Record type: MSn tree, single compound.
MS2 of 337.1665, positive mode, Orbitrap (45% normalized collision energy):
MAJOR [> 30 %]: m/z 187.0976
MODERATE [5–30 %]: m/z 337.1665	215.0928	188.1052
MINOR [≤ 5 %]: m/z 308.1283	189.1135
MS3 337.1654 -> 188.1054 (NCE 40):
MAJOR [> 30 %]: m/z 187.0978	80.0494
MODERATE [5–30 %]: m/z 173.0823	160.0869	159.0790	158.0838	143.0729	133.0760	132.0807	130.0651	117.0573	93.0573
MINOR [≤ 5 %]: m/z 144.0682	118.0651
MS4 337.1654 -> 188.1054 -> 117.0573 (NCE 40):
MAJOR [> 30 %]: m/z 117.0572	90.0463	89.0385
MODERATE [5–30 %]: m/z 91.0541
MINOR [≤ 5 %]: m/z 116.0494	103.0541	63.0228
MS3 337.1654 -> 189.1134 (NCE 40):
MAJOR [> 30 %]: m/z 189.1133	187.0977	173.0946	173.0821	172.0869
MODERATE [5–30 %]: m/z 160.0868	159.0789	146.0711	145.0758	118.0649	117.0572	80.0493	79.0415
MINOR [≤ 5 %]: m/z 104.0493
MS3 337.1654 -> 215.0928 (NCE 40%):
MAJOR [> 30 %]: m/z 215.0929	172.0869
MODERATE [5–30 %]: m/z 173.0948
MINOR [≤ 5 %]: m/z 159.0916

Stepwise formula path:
C19H21N4O2+ -(C9H9O2)-> C10H12N4+ -(C2H5N3)-> C8H7N+
C19H21N4O2+ -(C9H8O2)-> C10H13N4+
C19H21N4O2+ -(C8H10O)-> C11H11N4O+
1. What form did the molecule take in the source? [M+H]+
2. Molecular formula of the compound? C19H20N4O2
3. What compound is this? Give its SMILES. CCOc1ccccc1C(=O)NCc1cc(-c2ccncc2)nn1C
